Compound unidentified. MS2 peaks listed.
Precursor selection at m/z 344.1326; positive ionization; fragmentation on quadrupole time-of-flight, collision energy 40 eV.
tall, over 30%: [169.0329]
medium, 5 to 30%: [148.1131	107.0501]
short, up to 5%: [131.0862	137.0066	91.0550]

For [M+H]+ the neutral molecule weighs 344.1326 - 1.0073 = 343.1253.
Of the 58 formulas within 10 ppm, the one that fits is C19H21NO3S (+3.2 ppm, RDBE 10).
MS2 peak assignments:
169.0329 C8H9O2S+, loss of C11H13NO
148.1131 C10H14N+, loss of C9H8O3S
Fragment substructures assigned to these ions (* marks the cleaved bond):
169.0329 *Cc1ccccc1S(C)(=O)=O
148.1131 *N1Cc2ccccc2CC1C
Taken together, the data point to CC1Cc2ccccc2CN1C(=O)Cc1ccccc1S(C)(=O)=O (C19H21NO3S).
Caveat: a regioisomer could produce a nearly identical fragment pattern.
